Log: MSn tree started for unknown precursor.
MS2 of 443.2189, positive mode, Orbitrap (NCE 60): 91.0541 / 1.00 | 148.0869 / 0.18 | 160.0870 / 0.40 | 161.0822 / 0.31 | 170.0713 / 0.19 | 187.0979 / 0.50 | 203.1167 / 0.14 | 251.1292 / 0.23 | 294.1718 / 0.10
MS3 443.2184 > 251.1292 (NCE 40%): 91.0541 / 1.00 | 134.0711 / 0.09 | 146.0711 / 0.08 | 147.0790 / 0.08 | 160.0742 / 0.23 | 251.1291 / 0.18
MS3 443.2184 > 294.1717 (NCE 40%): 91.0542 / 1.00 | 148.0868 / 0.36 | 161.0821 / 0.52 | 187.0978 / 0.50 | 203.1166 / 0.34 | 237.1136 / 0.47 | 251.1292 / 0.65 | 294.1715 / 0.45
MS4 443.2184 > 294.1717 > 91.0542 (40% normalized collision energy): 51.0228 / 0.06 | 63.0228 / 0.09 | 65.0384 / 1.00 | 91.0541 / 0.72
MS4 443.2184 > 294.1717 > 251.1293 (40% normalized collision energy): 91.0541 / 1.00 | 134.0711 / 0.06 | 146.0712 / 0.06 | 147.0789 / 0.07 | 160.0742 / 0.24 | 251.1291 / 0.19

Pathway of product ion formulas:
C25H27N6O2+ -(C10H12N2O2)-> C15H15N4+
C25H27N6O2+ -(C8H7NO2)-> C17H20N5+ -(C10H13N5)-> C7H7+
C25H27N6O2+ -(C8H7NO2)-> C17H20N5+ -(C2H5N)-> C15H15N4+
adduct	[M+H]+
formula	C25H26N6O2
class	Benzenoids > Benzene and substituted derivatives
smiles	COc1ccc(NC(=O)N2CCC3(C2)Nc2cccnc2N=C3NCc2ccccc2)cc1
